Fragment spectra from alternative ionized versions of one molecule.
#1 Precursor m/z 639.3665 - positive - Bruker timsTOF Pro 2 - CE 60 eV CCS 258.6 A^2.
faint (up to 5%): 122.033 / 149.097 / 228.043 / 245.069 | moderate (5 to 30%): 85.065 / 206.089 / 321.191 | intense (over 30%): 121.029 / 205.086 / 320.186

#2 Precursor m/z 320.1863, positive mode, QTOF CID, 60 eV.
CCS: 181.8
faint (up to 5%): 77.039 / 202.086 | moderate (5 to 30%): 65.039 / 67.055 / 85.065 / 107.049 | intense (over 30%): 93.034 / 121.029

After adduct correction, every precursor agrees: 319.1796 from 639.3665 as [2M+H]+, 319.1790 from 320.1863 as [M+H]+.
Formula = C18H25NO4
Fragments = from the [M+H]+ precursor, 121.029 C7H5O2+; 107.049 C7H7O+; 93.034 C6H5O+; 85.065 C5H9O+; 65.039 C5H5+
Smiles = CC1(C)CN(C(=O)c2ccc(OCC3CCCO3)cc2)CCO1
Name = 2,2-dimethyl-4-{4-[(oxolan-2-yl)methoxy]benzoyl}morpholine
